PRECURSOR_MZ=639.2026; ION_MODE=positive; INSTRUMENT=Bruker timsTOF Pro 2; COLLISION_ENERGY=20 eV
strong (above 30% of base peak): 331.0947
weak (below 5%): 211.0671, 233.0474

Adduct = [2M+Na]+
Formula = C12H16N6O2S
Smiles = N(C(=O)CN1CCCC1c1noc(CC)n1)c1nncs1
